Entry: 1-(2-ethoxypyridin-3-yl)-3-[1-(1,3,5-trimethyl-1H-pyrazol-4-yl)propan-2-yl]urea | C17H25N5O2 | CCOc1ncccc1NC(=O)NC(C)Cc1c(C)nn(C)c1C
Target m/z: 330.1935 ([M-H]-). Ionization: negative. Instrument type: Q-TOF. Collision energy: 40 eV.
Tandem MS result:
108.0325 100
109.0406 67 C5H5N2O-
137.0749 27
197.0275 7
Ion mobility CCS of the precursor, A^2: 185.1
